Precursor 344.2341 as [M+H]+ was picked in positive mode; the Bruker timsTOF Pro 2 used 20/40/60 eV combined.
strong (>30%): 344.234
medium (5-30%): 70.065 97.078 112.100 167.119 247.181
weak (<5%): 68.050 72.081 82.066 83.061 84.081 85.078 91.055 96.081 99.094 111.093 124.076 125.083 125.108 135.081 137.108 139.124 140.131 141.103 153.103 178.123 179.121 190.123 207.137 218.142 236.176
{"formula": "C20H29N3O2", "smiles": "Cc1ccccc1OCCN1CCN(C2CCN(C3CC3)C2=O)CC1"}
